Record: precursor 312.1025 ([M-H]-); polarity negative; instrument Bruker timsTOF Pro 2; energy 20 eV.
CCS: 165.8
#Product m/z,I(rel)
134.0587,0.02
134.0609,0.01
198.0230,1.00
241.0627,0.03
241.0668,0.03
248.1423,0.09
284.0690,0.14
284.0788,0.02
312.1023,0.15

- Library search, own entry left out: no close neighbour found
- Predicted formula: C13H19N3O4S
- Which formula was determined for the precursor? C13H18N3O4S-
- Identify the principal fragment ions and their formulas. 284.0690 C11H14N3O4S-, 241.0668 C10H13N2O3S-, 198.0230 C8H8NO3S-
- Proposed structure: CCN(CC(=O)NC)S(=O)(=O)c1ccc(C)c(C(N)=O)c1
